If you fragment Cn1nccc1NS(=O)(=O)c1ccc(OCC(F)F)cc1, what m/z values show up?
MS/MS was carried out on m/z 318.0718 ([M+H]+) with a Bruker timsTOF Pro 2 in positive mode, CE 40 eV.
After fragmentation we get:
Mass      I(rel)
-------------------
69.0448   73
96.0557   1000
111.0241  37
157.0467  60
173.0410  34
185.0523  32
205.0134  29
CCS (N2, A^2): 172.3
